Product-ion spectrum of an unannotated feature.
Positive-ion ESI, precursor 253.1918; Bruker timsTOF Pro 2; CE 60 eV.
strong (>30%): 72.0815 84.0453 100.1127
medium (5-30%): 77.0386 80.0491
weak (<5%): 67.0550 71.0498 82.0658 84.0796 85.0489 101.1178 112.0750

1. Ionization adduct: [M+H]+
2. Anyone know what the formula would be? C14H24N2O2
3. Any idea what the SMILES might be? CCCN(C(=O)C1CC(=O)N(C(C)C)C1)C1CC1
